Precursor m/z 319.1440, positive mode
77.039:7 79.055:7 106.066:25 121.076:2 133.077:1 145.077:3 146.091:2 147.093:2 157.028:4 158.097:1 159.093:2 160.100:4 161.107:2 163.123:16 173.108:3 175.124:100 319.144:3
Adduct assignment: [M+H]+. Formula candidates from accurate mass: C9H23FN4O5S (-1.9 ppm), C15H19ClN6 (+2.4 ppm), C15H18F4N2O (+3.8 ppm), C13H15FN8O (+4.5 ppm), C11H25Cl2FN4O (-7.0 ppm); 46 CHNOPSFCl formulas within 10 ppm. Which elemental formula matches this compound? C15H19ClN6. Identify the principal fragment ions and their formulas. 175.124 C11H15N2+; 163.123 C10H15N2+; 106.066 C7H8N+. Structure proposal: c1(N)ncnc(NCc2ccc(C)nc2N2CCCC2)c1Cl. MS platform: Bruker timsTOF Pro 2. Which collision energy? 20/40/60 eV combined.
